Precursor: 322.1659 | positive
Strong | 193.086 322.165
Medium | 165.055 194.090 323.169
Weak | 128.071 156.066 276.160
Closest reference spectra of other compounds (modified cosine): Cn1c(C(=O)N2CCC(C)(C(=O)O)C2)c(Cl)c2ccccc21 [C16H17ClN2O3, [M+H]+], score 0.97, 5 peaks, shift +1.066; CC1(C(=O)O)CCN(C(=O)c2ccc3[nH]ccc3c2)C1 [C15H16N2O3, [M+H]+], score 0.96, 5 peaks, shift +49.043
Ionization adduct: [M+H]+
Neutral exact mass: 321.1576
Possible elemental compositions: C12H24ClF4N3 (-2.7 ppm), C17H23NO5 (+3.1 ppm), C15H20FN5O2 (-4.6 ppm), C12H23F4NO4 (+7.2 ppm), C14H27NO5S (-7.4 ppm); 25 CHNOPSFCl formulas within 10 ppm
Neutral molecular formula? C17H23NO5
Precursor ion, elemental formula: C17H24NO5+
Write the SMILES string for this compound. c1cc(C(=O)N2CCC(C)(C(=O)O)C2)cc(OCC)c1OCC
MS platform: Bruker timsTOF Pro 2
Collision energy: 20 eV
CCS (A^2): 179.7
